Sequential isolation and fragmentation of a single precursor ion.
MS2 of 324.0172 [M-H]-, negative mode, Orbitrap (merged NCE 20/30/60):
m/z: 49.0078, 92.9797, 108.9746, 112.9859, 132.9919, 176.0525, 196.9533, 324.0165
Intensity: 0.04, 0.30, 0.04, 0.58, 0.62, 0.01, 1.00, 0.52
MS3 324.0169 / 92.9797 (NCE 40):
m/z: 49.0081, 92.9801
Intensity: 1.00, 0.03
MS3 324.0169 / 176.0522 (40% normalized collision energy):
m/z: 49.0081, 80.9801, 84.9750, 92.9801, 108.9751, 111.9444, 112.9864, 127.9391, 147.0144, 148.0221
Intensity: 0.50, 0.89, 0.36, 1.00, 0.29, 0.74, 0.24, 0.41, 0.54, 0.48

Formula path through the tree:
C11H12F2NO4S2-, minus C6H11F2NO4S gives C5HS-
formula	C11H13F2NO4S2
smiles	C1CCCN(S(=O)(=O)c2cscc2C(F)F)C1C(=O)O
